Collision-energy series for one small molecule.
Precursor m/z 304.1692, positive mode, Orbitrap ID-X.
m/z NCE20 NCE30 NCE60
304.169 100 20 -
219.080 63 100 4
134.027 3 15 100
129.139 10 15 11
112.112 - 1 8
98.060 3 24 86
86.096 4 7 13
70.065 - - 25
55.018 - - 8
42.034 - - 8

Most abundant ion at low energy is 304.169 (C13H26N3O3S+); at high energy it is 134.027 (C4H8NO2S+).
Adduct	[M+H]+
Fragments	219.080 C8H15N2O3S+; 134.027 C4H8NO2S+; 129.139 C7H17N2+; 98.060 C5H8NO+; 86.096 C5H12N+; 70.065 C4H8N+
Formula	C13H25N3O3S
Smiles	CN1CCN(C(=O)CCN2CCCS2(=O)=O)C(C)(C)C1
